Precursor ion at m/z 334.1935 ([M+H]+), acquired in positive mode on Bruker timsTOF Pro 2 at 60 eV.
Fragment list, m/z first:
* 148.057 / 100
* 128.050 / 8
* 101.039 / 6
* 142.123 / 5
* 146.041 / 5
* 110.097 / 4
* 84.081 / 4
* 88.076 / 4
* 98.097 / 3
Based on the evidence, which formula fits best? C18H24FN3O2
Key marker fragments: 84.081 = tetrahydropyridinium (piperidine type)
Any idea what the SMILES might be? COCCN1CCC(NC(=O)Cc2c[nH]c3cc(F)ccc23)CC1
